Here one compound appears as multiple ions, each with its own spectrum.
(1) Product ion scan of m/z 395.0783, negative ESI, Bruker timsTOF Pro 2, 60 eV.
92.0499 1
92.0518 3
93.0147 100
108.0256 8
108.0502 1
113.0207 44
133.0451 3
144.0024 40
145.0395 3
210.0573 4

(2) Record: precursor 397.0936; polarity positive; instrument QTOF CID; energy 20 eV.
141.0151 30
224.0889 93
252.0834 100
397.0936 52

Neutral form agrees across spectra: 396.0856 from 395.0783 as [M-H]-; 396.0863 from 397.0936 as [M+H]+.
formula: C19H16ClF3N2O2
fragments: from the [M+H]+ precursor, 252.0834 C13H12F2NO2+; 141.0151 C7H3F2O+
name: N-(2-chloro-4-fluorophenyl)-1-(2,4-difluorobenzoyl)piperidine-4-carboxamide
smiles: c1cc(F)cc(Cl)c1NC(=O)C1CCN(C(=O)c2ccc(F)cc2F)CC1
